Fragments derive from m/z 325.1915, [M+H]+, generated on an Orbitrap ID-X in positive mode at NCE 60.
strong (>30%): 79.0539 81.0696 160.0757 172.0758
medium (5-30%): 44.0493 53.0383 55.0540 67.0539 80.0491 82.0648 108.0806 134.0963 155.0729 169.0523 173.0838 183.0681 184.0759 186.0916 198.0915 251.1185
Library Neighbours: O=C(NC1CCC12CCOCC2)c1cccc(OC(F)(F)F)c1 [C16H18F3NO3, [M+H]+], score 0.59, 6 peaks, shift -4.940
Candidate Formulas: C20H24N2O2 (+1.4 ppm), C17H25FN2O3 (-2.2 ppm), C10H25FN8OS (-4.3 ppm); 14 CHNOPSFCl formulas within 5 ppm
Formula: C20H24N2O2
Fragments: 172.0758 C11H10NO+; 81.0696 C6H9+; 79.0539 C6H7+
Class: Cinchona alkaloids
Np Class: Alkaloids / Tryptophan alkaloids
Groups: alcohol, methoxy, tertiary amine, benzene ring, pyridine, piperidine
Smiles: C=CC1CN2CCC1CC2C(O)c1ccnc2ccc(OC)cc12
Reported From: Cinchona calisaya, Cinchona pubescens, among others
